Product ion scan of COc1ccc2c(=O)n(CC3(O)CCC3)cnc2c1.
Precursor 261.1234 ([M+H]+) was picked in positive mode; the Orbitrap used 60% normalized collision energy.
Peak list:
over 30%	134.0475 [C7H6N2O+] / 162.0424 [C8H6N2O2+] / 177.0660 [C9H9N2O2+]
5 to 30%	67.0541 [C5H7+] / 134.0596 / 160.0393 [C9H6NO2+]
up to 5%	95.0490 / 122.0600 / 125.0596 / 150.0549 / 159.0553 [C9H7N2O+]
